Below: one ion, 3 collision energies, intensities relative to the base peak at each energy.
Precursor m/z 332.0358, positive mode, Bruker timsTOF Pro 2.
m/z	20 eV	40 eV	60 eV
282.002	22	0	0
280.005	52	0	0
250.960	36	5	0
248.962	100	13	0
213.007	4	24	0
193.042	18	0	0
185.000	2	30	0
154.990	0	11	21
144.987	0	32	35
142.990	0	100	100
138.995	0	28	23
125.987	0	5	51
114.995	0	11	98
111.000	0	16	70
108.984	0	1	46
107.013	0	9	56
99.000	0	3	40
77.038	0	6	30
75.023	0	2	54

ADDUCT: [M+H]+
FRAGMENTS: 280.005 C9H11ClNO5S+, 248.962 C8H6ClO5S+, 185.000 C8H6ClO3+, 154.990 C7H4ClO2+, 138.995 C7H4ClO+, 111.000 C6H4Cl+, 108.984 C6H2Cl+, 99.000 C5H4Cl+
FORMULA: C13H14ClNO5S
NAME: 2-{4-[(but-2-yn-1-yl)(methyl)sulfamoyl]-2-chlorophenoxy}acetic acid
SMILES: CC#CCN(C)S(=O)(=O)c1ccc(OCC(=O)O)c(Cl)c1
